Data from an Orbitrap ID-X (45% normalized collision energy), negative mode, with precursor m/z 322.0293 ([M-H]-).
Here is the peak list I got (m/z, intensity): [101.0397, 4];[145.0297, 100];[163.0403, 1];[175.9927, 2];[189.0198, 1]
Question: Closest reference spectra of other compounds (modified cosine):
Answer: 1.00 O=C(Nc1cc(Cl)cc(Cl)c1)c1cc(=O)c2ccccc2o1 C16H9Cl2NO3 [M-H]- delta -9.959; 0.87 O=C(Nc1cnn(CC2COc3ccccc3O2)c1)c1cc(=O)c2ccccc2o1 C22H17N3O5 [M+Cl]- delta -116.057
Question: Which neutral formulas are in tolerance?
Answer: C16H9N3O3S (+0.4 ppm), C8H17Cl2FN3O3P (-0.9 ppm), C11H12F2NO6P (-1.4 ppm), C15H11ClFNO4 (+1.6 ppm), C13H16ClF2NS2 (-4.6 ppm); 42 CHNOPSFCl formulas within 5 ppm
Question: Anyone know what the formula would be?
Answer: C16H9N3O3S
Question: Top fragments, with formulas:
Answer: 145.0297 C9H5O2-; 101.0397 C8H5-
Question: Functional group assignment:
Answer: amide; benzene ring
Question: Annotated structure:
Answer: O=C(Nc1ccc2nsnc2c1)c1coc2ccccc2c1=O
